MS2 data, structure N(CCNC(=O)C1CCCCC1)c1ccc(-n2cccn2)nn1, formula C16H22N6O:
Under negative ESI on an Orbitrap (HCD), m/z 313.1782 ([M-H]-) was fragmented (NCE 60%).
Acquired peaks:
41.9979:23[CNO-] 50.0029:18[C3N-] 64.0185:6[C4H2N-] 65.0137:9[C3HN2-] 67.0294:50[C3H3N2-] 92.0244:5[C4H2N3-] 109.0509:25 119.0353:9 126.0913:23 131.0475:3 133.0507:6[C6H5N4-] 159.0538:4[C7H5N5-] 160.0615:100[C7H6N5-] 203.1033:7[C9H11N6-]
